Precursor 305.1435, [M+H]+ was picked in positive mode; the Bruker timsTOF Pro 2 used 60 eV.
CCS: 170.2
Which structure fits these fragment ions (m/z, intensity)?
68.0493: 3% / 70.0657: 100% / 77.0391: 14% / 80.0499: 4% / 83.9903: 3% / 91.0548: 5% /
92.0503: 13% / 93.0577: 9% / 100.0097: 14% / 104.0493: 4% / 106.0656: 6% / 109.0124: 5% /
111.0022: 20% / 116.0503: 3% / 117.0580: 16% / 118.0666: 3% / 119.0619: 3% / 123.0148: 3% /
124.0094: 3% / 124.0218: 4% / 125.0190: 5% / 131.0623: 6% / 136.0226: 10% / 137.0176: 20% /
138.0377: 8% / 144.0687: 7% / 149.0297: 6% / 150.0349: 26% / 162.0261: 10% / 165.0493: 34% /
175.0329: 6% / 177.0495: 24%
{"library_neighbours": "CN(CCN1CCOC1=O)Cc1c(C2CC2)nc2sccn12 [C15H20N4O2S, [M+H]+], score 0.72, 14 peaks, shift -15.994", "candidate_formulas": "C15H20N4OS (+1.5 ppm), C14H22ClFN2O2 (+2.8 ppm), C10H15F3N8 (-3.1 ppm), C7H16F4N8O (-6.9 ppm); 31 CHNOPSFCl formulas within 10 ppm", "formula": "C15H20N4OS", "diagnostic_ions": "70.0657 = pyrrolinium (proline/pyrrolidine immonium)", "smiles": "c1(CN2CCCC2C(=O)NC)c(C2CC2)nc2sccn12", "name": "1-({6-cyclopropylimidazo[2,1-b][1,3]thiazol-5-yl}methyl)-N-methylpyrrolidine-2-carboxamide"}
